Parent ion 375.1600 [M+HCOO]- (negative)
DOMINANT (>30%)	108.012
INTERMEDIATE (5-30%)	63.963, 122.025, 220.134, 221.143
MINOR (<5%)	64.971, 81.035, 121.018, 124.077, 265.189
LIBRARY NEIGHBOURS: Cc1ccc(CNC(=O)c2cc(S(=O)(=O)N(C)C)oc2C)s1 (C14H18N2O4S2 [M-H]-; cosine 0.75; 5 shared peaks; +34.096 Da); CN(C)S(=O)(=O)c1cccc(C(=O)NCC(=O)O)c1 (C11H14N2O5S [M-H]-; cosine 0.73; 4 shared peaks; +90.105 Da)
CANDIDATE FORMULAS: C15H26N2O4S (+1.4 ppm), C16H27FN2S2 (+5.5 ppm), C13H23FN6OS (-6.1 ppm), C19H18N6 (+7.6 ppm), C15H23FN2O5 (+8.2 ppm); 45 CHNOPSFCl formulas within 10 ppm
FORMULA: C15H26N2O4S
SMILES: CCC(CC)(CC)NC(=O)c1cc(S(=O)(=O)N(C)C)oc1C
NAME: 5-(dimethylsulfamoyl)-N-(3-ethylpentan-3-yl)-2-methylfuran-3-carboxamide
INSTRUMENT: Bruker timsTOF Pro 2
COLLISION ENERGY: 40 eV
CCS: 188.6
